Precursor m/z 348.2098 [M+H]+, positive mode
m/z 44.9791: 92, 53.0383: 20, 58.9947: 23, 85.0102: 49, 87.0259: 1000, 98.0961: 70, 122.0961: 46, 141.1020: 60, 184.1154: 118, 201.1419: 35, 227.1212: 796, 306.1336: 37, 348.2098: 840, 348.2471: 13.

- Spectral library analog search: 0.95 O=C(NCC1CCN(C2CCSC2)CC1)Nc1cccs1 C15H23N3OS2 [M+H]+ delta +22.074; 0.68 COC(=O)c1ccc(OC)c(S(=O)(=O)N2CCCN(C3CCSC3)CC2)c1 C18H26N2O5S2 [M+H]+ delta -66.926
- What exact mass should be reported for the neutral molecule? 347.2031
- Proposed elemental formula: C19H29N3OS
- Any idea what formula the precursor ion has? C19H30N3OS+
- What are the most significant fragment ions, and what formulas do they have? 227.1212 C11H19N2OS+, 184.1154 C10H18NS+, 98.0961 C6H12N+, 87.0259 C4H7S+, 44.9791 CHS+
- For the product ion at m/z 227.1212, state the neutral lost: C8H11N
- Propose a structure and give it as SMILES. Cc1ccc(NC(=O)NCC2CCN(C3CCSC3)CC2)cc1C
- MS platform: Orbitrap ID-X
- CE: merged NCE 20/30/45/60
